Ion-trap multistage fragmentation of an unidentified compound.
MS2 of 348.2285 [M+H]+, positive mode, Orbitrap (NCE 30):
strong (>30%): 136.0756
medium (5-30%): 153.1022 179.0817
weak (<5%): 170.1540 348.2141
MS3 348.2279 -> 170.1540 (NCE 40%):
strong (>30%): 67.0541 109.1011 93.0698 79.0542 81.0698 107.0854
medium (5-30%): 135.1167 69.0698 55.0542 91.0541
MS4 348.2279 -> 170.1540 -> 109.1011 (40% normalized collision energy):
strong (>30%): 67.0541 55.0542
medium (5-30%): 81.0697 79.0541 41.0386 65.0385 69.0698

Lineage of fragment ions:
C19H30N3O3+ -(C9H10N2O2)-> C10H20NO+ -(C2H7NO)-> C8H13+
1. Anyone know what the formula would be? C19H29N3O3
2. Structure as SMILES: c1cc(CNC(=O)NC2CCC3(CCOCC3)CC2)c(=O)n(C)c1C
